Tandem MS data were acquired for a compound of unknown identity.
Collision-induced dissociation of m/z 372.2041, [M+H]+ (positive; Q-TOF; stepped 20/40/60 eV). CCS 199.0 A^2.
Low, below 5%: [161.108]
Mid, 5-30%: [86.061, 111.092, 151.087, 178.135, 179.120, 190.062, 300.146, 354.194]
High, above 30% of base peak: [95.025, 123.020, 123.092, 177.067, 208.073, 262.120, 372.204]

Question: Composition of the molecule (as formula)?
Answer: C19H25N5O3
Question: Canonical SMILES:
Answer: Cc1nn(C)c(C)c1C1OCCC1NC(=O)c1cnc(OCC2CC2)cn1
